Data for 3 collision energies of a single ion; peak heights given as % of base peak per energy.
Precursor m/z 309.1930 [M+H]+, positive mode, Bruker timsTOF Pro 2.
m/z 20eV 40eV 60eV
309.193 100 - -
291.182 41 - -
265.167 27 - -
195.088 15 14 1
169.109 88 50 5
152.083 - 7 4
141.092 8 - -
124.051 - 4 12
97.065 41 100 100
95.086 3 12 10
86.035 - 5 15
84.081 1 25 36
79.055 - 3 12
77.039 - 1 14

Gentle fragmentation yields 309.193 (C15H25N4O3+) as the main ion, while stronger fragmentation makes 97.065 (C6H9O+) the main ion.
{"formula": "C15H24N4O3", "smiles": "CC1OC(C)C(C(=O)N2CCC(n3cn[nH]c3=O)CC2)C1C"}
